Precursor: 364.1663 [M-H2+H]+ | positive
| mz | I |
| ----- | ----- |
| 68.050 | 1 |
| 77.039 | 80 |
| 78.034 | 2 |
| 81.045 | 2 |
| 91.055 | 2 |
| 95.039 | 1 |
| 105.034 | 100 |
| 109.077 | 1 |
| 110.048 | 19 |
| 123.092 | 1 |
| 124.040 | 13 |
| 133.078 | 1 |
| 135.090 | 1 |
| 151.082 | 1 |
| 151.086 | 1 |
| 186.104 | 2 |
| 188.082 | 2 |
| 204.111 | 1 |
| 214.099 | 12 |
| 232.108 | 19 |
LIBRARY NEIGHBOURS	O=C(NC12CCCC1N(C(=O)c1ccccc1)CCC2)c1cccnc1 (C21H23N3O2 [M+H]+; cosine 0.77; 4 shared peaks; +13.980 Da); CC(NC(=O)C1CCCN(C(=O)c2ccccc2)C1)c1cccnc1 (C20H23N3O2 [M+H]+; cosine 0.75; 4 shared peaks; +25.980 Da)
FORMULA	C21H23N3O3
PRECURSOR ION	C21H22N3O3+
FRAGMENTS	232.108 C12H14N3O2+, 124.040 C6H6NO2+, 110.048 C5H6N2O+, 105.034 C7H5O+, 77.039 C6H5+
SMILES	CC1CN(C(=O)C2CCN(C(=O)c3ccccc3)CC2)c2cccnc2O1
INSTRUMENT	Bruker timsTOF Pro 2
COLLISION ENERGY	60 eV
CCS	187.1
